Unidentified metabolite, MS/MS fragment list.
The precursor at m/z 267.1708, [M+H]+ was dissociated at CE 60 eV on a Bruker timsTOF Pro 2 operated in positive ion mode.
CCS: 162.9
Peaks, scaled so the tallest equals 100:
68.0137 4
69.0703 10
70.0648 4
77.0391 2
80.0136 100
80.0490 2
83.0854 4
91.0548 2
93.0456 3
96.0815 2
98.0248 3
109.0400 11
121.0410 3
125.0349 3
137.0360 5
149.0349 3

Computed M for [M+H]+: 267.1708 - 1.0073 = 266.1635
My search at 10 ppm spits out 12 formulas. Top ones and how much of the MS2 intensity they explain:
C14H22N2O3 +1.8 ppm, 90%
C8H23N6O2P +5.7 ppm, 19%
C12H19FN6 -7.5 ppm, 18%
best_formula=C14H22N2O3 ppm_error=+1.8 rdbe=5
Top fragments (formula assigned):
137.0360 C6H5N2O2+, loss of C8H18O
125.0349 C5H5N2O2+, loss of C9H18O
109.0400 C5H5N2O+, loss of C9H18O2
93.0456 C5H5N2+, loss of C9H18O3
83.0854 C6H11+, loss of C8H12N2O3
80.0136 C4H2NO+, loss of C10H21NO2
70.0648 C4H8N+, loss of C10H15NO3; pyrrolinium (proline/pyrrolidine immonium)
69.0703 C5H9+, loss of C9H14N2O3
68.0137 C3H2NO+, loss of C11H21NO2
With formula C14H22N2O3, the structure that explains the spectrum is COC(=O)c1cnoc1CN1CCCC1C(C)(C)C.
